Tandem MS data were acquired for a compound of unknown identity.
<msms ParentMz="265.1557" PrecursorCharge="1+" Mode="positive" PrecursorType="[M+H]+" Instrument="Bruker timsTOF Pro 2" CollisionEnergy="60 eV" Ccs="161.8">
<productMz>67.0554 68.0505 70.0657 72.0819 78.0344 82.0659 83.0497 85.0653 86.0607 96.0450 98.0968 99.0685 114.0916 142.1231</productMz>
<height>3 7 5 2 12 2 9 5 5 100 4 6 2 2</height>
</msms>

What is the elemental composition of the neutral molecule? C14H20N2O3. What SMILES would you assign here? CC(Oc1cccnc1)C(=O)N(C)CC1CCCO1.
